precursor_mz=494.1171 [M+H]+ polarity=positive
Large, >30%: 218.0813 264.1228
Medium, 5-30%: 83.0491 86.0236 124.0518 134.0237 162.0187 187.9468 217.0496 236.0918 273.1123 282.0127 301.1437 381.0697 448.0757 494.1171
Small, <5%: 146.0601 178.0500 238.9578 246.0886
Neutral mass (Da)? 493.1100. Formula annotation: C23H28BrNO6. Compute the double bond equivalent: 10. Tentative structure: CCOC(=O)C1=C(N)OC2=C(C(=O)CC(C)(C)C2)C1c1cc(Br)c(OC)c(OCC)c1. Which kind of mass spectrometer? Orbitrap ID-X. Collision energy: merged NCE 20/30/60.
